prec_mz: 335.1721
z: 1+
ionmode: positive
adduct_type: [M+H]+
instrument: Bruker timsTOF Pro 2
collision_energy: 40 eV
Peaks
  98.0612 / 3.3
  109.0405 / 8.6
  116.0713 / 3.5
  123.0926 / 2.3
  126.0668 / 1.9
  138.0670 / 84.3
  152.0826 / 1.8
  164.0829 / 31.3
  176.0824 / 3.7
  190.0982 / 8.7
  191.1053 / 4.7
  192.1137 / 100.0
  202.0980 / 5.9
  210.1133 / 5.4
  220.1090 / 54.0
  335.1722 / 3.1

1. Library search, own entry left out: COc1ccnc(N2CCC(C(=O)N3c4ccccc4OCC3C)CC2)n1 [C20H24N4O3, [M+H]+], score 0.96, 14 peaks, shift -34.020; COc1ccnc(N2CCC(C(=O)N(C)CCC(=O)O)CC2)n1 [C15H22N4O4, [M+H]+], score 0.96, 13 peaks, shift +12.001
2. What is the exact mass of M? 334.1641
3. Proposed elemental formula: C16H22N4O4
4. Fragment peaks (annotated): 220.1090 C11H14N3O2+; 210.1133 C11H16NO3+; 202.0980 C11H12N3O+; 192.1137 C10H14N3O+; 190.0982 C10H12N3O+; 164.0829 C8H10N3O+; 138.0670 C6H8N3O+; 109.0405 C5H5N2O+
5. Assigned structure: COc1ccnc(N2CCC(C(=O)N3CCC(C(=O)O)C3)CC2)n1
